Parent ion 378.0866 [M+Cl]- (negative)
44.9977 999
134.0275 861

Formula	C12H20F3N3O3S
Precursor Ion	C12H20ClF3N3O3S-
Rdbe	3
Smiles	O=C(NCC1CCN(CC(F)(F)F)C1)N1CCS(=O)(=O)CC1
Instrument	Orbitrap ID-X
Collision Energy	NCE 30%
